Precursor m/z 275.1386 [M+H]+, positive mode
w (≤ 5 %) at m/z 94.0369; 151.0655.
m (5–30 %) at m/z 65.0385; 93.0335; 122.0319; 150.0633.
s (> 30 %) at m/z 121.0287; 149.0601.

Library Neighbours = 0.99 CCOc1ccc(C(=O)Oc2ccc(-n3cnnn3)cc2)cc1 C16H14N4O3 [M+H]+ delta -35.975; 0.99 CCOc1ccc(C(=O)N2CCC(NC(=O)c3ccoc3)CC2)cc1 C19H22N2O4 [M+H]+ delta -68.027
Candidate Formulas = C12H22ClF3O (+0.7 ppm), C15H18N2O3 (-1.5 ppm), C8H15FN8O2 (+4.1 ppm); 20 CHNOPSFCl formulas within 10 ppm
Formula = C15H18N2O3
Fragments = 149.0601 C9H9O2+; 121.0287 C7H5O2+; 93.0335 C6H5O+; 65.0385 C5H5+
Smiles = CCOc1ccc(C(=O)N(C)Cc2cc(C)on2)cc1
Name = 4-ethoxy-N-methyl-N-[(5-methyl-1,2-oxazol-3-yl)methyl]benzamide
Instrument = Bruker timsTOF Pro 2
Collision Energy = stepped 20/40/60 eV
Ccs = 164.1
